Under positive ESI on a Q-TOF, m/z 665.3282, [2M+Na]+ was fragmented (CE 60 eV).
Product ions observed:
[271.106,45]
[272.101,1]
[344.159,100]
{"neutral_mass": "321.1689", "formula": "C16H23N3O4", "precursor_ion": "C32H46N6NaO8+", "smiles": "N1(C(=O)c2ccc(C)nc2OC)CCCC(O)(CC(=O)NC)C1"}
